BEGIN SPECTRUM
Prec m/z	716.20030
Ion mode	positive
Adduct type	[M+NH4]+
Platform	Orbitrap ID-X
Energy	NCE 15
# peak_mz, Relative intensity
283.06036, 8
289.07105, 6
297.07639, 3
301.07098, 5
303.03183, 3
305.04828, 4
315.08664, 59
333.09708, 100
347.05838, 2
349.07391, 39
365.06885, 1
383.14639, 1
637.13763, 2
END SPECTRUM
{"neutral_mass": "698.1669", "precursor_ion": "C34H38NO14S+", "fragments": "349.07391 C17H17O6S+; 333.09708 C17H17O7+; 315.08664 C17H15O6+", "formula": "C34H34O14S", "rdbe": "18", "class": "Organoheterocyclic compounds > Naphthopyrans > Naphthopyranones", "groups": "ester, ketone, phenol, alcohol, methoxy, thioether, benzene ring", "smiles": "COC(=O)CC1CC2(SC34CC(CC(=O)OC)OC(C)C3(O)C(=O)c3c(O)cccc3C4=O)C(=O)c3cccc(O)c3C(=O)C2(O)C(C)O1", "name": "(-)-BE-52440A"}
